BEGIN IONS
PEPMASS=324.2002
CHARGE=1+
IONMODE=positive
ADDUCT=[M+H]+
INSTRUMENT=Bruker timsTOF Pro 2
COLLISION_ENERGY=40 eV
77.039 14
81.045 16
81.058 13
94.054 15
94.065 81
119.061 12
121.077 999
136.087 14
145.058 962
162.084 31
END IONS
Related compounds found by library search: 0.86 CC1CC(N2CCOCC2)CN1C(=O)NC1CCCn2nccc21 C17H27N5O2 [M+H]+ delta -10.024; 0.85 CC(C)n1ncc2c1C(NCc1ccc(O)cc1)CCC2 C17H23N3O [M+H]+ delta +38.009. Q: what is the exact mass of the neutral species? 323.1922. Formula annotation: C16H23F2N5. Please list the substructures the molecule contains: secondary amine; pyrazole. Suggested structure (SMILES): C1Cc2cnn(C(C)C)c2C(NCc2cnn(CC(F)F)c2)C1.
